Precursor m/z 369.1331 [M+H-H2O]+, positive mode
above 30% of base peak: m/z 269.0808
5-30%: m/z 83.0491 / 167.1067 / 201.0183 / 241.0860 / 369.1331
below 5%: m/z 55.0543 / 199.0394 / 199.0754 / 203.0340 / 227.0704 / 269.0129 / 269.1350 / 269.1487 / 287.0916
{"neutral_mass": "386.1366", "candidate_formulas": "C21H22O7 (-0.4 ppm), C10H18F4N10S (-2.3 ppm), C15H28Cl2N2O5 (-3.0 ppm), C10H15F5N10O (+3.5 ppm); 63 CHNOPSFCl formulas within 5 ppm", "formula": "C21H22O7", "fragments": "269.0808 C16H13O4+; 167.1067 C10H15O2+; 83.0491 C5H7O+", "class": "Furanocoumarins", "groups": "ester, alcohol, benzene ring, furan", "smiles": "CC=C(C)C(=O)OC(C)(C)C(O)COc1c2occc2cc2ccc(=O)oc12", "instrument": "Orbitrap ID-X", "collision_energy": "NCE 15"}
